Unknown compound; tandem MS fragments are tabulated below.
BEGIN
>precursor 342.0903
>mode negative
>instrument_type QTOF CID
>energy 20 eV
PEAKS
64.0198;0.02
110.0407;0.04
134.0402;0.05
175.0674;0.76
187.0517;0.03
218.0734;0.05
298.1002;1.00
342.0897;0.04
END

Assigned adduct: [M-H]-. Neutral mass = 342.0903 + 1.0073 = 343.0976 Da.
Formula: C17H14FN3O4, +2.2 ppm, RDBE 12 (one of 82 candidates at 10 ppm).
Fragment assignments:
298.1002 C16H13FN3O2-, loss of carbon dioxide (CO2)
218.0734 C11H9FN3O-, loss of C6H4O3
175.0674 C10H8FN2-, loss of C7H5NO4
Fragment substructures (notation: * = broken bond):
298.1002 *c1ccc(CNC(=O)c2cnn(-c3ccc(F)cc3)c2C)o1
218.0734 *NC(=O)c1cnn(-c2ccc(F)cc2)c1C
175.0674 *c1cnn(-c2ccc(F)cc2)c1C
We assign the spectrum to 5-({[1-(4-fluorophenyl)-5-methyl-1H-pyrazol-4-yl]formamido}methyl)furan-2-carboxylic acid, formula C17H14FN3O4, SMILES Cc1c(C(=O)NCc2ccc(C(=O)O)o2)cnn1-c1ccc(F)cc1.
